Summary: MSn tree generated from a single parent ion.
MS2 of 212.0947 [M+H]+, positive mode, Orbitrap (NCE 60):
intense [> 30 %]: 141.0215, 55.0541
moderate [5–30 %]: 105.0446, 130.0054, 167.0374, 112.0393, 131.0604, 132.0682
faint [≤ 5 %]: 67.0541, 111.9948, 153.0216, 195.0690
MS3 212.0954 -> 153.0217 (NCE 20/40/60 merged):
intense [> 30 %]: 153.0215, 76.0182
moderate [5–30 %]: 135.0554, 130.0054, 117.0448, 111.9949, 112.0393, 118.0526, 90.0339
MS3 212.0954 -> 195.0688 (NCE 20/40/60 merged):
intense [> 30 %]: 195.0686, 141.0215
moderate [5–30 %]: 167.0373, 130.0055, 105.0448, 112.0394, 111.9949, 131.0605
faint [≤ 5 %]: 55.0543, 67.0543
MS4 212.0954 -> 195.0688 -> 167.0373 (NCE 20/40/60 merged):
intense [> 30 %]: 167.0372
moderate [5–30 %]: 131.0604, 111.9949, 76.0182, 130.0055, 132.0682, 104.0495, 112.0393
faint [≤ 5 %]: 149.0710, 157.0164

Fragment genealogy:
C10H15ClN3+ -(C3H9N)-> C7H6ClN2+
C10H15ClN3+ -(H3N)-> C10H12ClN2+ -(C2H4)-> C8H8ClN2+
1. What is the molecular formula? C10H14ClN3
2. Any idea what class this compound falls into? Organonitrogen compounds / Amines
3. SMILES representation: NC1CCN(c2cccc(Cl)n2)CC1
